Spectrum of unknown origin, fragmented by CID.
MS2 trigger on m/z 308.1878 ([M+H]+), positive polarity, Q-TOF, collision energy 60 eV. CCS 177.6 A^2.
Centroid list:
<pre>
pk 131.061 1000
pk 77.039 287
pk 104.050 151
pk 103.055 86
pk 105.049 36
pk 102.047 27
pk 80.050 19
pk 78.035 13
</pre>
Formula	C18H21N5
Groups	tertiary amine, benzene ring, pyridine, piperazine, pyrazole
Smiles	c1cc(CN2CCN(Cc3ccncc3)CC2)c2[nH]ncc2c1
